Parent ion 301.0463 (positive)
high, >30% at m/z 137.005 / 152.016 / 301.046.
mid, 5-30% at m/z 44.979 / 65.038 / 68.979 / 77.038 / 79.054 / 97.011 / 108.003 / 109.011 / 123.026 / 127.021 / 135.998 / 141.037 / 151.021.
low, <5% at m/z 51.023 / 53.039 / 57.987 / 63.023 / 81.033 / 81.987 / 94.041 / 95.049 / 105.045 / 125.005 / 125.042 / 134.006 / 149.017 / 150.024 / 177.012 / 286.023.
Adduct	[M+H]+
Neutral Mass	300.0391
Formula	C15H12N2OS2
Groups	amide, thioether, benzene ring, thiazole
Smiles	CSc1cccc(C(=O)Nc2ccc3scnc3c2)c1
Instrument	Orbitrap ID-X, MSn scans merged into one pseudo-MS2
Collision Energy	merged NCE 20/40/45/60
